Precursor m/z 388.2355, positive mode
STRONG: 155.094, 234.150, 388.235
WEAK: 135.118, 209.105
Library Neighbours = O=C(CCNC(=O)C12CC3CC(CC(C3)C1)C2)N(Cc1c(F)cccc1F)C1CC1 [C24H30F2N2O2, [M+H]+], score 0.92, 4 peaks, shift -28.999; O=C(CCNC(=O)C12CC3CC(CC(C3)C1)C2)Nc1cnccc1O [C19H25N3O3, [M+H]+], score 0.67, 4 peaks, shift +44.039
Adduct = [M+H]+
Formula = C20H29N5O3
Fragments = 234.150 C14H20NO2+; 155.094 C6H11N4O+; 135.118 C10H15+
Groups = amide; morpholine
Smiles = O=C(CCNC(=O)C12CC3CC(CC(C3)C1)C2)N1CCOCC1c1nc[nH]n1
Instrument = Bruker timsTOF Pro 2
Collision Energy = 20 eV
Ccs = 193.3
